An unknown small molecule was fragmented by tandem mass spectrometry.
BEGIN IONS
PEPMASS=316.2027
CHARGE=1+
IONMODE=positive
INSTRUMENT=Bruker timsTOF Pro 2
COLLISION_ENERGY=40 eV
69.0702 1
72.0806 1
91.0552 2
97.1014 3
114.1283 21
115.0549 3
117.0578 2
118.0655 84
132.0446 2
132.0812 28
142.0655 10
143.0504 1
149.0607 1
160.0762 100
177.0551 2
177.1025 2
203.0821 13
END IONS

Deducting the [M+H]+ adduct from the precursor gives 316.2027 - 1.0073 = 315.1954 Da.
Neutral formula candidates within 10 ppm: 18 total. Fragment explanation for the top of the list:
C11H25N9S +0.2 ppm, 57%
C9H27FN7O2P +2.0 ppm, 57%
C18H25N3O2 +2.4 ppm, 99%
C8H23F2N9O2 +3.6 ppm, 66%
C13H26ClN7 +5.1 ppm, 52%
We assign C18H25N3O2, which fits the MS/MS peaks best (+2.4 ppm; RDBE = 8).
With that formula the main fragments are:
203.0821 C11H11N2O2+, loss of C7H15N
160.0762 C10H10NO+, loss of C8H16N2O
142.0655 C10H8N+, loss of C8H18N2O2
132.0812 C9H10N+, loss of C9H16N2O2
118.0655 C8H8N+, loss of C10H18N2O2
114.1283 C7H16N+, loss of C11H10N2O2
97.1014 C7H13+, loss of C11H13N3O2
The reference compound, CCCC1(CNC(=O)NCC2CC(=O)Nc3ccccc32)CC1, has the formula C18H25N3O2.
